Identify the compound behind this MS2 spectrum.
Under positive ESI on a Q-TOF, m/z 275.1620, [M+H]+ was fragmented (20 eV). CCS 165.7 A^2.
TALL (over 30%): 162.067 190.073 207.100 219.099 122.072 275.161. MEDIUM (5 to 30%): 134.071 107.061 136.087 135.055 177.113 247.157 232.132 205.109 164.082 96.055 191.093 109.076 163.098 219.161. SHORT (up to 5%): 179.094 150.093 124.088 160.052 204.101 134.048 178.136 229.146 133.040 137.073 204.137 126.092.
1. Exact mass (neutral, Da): 274.1542
2. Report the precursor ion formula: C13H19N6O+
3. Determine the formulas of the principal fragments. 219.099 C9H11N6O+, 207.100 C8H11N6O+, 190.073 C8H8N5O+, 177.113 C9H13N4+, 162.067 C8H8N3O+
4. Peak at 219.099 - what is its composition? C9H11N6O+
5. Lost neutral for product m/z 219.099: C4H8
6. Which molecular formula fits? C13H18N6O
7. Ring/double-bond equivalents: 8
8. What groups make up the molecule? amide, pyrazole
9. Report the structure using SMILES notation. Cc1c(C(=O)NC2CC2(C)C)nnn1-c1cnn(C)c1
10. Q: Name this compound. N-[(1S)-2,2-dimethylcyclopropyl]-5-methyl-1-(1-methyl-1H-pyrazol-4-yl)-1H-1,2,3-triazole-4-carboxamide
